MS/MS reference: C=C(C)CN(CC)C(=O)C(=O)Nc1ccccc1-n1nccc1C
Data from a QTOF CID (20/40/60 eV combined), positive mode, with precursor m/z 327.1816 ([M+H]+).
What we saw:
mz,intensity
98.061,4
100.113,4
104.050,5
117.057,4
126.092,19
128.108,7
131.061,15
132.055,5
145.076,5
159.056,5
182.072,3
200.083,100
228.150,5
254.130,4
327.182,27
Ion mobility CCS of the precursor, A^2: 174.1
